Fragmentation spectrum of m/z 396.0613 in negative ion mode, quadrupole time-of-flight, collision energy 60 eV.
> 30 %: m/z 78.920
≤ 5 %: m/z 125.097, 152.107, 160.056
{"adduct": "[M-H]-", "formula": "C18H21BrFNO3", "precursor_ion": "C18H20BrFNO3-", "fragments": "78.920 Br-", "diagnostic_ions": "78.920 = bromide", "smiles": "O=C(O)C1CCC(C(=O)N2CCCC2c2cc(F)cc(Br)c2)CC1"}
